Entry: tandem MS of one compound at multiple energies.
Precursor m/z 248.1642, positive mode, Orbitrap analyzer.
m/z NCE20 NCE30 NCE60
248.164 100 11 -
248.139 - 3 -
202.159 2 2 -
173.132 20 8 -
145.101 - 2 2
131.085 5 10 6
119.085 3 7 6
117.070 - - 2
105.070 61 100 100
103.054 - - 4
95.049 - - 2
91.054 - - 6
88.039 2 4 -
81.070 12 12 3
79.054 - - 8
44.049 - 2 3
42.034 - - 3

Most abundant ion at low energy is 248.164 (C15H22NO2+); at high energy it is 105.070 (C8H9+).
Question: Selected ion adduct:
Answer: [M+H]+
Question: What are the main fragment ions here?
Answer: 173.132 C13H17+; 105.070 C8H9+; 81.070 C6H9+
Question: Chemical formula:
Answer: C15H21NO2
Question: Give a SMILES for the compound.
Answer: Cc1ccc(C2C(C)CCCN2CC(=O)O)cc1
